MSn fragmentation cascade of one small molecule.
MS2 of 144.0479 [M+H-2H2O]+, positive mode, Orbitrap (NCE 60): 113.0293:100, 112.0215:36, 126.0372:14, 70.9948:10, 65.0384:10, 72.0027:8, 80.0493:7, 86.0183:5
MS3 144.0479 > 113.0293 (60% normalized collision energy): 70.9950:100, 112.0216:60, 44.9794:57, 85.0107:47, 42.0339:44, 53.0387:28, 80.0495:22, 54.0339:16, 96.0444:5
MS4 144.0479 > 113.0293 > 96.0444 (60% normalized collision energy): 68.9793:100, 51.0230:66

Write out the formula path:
C6H10NOS+ -(CH3O)-> C5H7NS+
- Which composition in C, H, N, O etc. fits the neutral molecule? C6H13NO3S
- Assigned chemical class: Amino acids, peptides, and analogues
- Identify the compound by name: Fudosteine
- What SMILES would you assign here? NC(CSCCCO)C(=O)O
